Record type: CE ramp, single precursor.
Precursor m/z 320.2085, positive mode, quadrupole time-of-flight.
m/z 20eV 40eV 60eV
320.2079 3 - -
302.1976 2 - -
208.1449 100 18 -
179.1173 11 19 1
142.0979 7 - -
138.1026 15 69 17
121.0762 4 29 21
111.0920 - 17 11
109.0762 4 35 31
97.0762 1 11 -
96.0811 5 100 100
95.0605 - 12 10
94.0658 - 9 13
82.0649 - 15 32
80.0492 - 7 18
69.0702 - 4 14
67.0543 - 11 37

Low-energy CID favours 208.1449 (C11H18N3O+), whereas high-energy CID favours 96.0811 (C6H10N+).
The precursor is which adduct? [M+H]+. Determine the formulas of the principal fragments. 208.1449 C11H18N3O+; 179.1173 C10H15N2O+; 138.1026 C7H12N3+; 121.0762 C7H9N2+; 111.0920 C6H11N2+; 109.0762 C6H9N2+; 97.0762 C5H9N2+; 96.0811 C6H10N+. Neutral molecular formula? C16H25N5O2. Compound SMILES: CC(C)c1nc(CNC2(c3noc(C(C)C)n3)CCCC2)no1. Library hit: 1-[5-(propan-2-yl)-1,2,4-oxadiazol-3-yl]-N-{[5-(propan-2-yl)-1,2,4-oxadiazol-3-yl]methyl}cyclopentan-1-amine.
